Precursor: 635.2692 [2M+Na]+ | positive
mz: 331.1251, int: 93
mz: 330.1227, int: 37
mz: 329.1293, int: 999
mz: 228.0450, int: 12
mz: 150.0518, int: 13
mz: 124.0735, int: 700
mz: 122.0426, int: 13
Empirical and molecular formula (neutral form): C16H22N2O2S. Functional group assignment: alcohol; urea; thioether; benzene ring; pyrrolidine. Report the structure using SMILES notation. O=C(NCC1SCCc2ccccc21)N1CCCC1CO. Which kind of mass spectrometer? Bruker timsTOF Pro 2. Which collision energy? 60 eV. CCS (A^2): 244.0.
